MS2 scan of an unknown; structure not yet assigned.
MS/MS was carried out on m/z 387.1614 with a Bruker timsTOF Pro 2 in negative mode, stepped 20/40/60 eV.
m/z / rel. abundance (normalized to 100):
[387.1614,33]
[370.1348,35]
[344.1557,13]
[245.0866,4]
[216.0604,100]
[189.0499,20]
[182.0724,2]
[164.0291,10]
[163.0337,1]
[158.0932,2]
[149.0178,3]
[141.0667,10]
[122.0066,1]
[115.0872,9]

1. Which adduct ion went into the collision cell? [M-H]-
2. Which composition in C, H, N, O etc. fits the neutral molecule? C18H24N6O2S
3. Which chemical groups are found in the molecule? amide, aniline nitrogen, urea, piperidine, pyrrolidine, thiophene, pyrimidine
4. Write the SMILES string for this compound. C1C2C(CN1C(=O)C(CCC)NC(N)=O)C2Nc1ncnc2scc(C)c12
